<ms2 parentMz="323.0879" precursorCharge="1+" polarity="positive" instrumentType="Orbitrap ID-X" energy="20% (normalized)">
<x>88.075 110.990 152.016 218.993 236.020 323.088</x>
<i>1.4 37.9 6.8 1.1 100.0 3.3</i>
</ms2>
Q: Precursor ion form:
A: [M+H]+
Q: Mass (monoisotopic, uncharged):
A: 322.0810
Q: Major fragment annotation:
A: 236.020 C11H10NOS2+, 152.016 C7H6NOS+, 110.990 C5H3OS+
Q: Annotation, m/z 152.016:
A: C7H6NOS+
Q: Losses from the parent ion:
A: C4H9NO (morpholine) to 236.020
Q: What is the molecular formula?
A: C15H18N2O2S2
Q: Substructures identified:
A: amide; tertiary amine; morpholine; thiophene
Q: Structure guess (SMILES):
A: c1csc(C(CNC(=O)c2cccs2)N2CCOCC2)c1
